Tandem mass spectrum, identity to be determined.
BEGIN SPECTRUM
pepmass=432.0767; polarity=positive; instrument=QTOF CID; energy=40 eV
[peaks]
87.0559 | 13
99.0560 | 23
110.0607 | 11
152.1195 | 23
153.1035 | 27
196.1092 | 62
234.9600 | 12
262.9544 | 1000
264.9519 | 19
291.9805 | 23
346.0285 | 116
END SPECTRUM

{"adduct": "[M+H]+", "formula": "C18H17ClF3N3O2S", "smiles": "O=C(c1sc2cc(C(F)(F)F)ccc2c1Cl)N1CCCC(N2CCNC2=O)C1"}
